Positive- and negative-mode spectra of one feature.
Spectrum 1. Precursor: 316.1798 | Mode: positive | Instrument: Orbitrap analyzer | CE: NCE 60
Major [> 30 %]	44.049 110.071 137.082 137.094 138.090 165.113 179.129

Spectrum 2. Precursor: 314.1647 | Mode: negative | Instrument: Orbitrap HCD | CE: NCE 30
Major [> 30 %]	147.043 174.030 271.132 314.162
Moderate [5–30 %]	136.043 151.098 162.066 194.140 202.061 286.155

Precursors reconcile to 315.1725 from 316.1798 as [M+H]+; 315.1720 from 314.1647 as [M-H]-.
1. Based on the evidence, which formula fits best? C13H25N5O2S
2. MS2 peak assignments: from the [M+H]+ precursor, 179.129 C9H15N4+; 165.113 C8H13N4+; 138.090 C6H10N4+; 137.094 C7H11N3+; 44.049 C2H6N+
3. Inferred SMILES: Cc1nc(NCC)cc(NCCNS(=O)(=O)CCCC)n1
